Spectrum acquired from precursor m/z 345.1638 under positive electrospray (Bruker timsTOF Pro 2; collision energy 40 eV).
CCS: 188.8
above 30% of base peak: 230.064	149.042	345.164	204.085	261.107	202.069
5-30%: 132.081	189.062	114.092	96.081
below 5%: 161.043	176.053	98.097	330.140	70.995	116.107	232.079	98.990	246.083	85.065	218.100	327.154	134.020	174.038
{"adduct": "[M+H]+", "formula": "C19H24N2O2S", "smiles": "CCc1ccc(-c2nc(C)c(C(=O)N(C)C3CCCC3O)s2)cc1", "name": "2-(4-ethylphenyl)-N-[(1R,2R)-2-hydroxycyclopentyl]-N,4-dimethyl-1,3-thiazole-5-carboxamide"}
